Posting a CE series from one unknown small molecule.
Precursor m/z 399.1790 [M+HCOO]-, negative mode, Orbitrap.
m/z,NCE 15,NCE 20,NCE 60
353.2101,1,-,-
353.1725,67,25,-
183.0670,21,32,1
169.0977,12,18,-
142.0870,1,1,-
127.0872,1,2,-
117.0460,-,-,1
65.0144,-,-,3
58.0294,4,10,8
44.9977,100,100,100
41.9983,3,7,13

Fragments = 353.1725 C18H21N6O2-; 58.0294 C2H4NO-; 41.9983 CNO-
Formula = C18H22N6O2
Smiles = CC(=O)NC(CC(C)C)c1nc(Cc2nncn2-c2ccccc2)no1
